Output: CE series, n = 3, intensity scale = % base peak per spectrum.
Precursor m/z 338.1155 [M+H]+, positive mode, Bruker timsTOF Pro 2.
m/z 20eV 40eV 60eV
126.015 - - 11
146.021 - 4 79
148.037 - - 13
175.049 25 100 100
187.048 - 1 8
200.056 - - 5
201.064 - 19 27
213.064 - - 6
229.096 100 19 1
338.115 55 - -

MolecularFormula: C13H18F3N3O2S
Connectivity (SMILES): CN(C1CCN(c2cc(C(F)(F)F)ccn2)CC1)S(C)(=O)=O
